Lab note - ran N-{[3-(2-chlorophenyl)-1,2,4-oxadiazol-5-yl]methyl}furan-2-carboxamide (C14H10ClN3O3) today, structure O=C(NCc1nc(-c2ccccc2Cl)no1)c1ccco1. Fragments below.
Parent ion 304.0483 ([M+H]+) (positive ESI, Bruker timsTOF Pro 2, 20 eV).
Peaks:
95.0134	70
124.0402	100
152.0350	13
153.0224	2
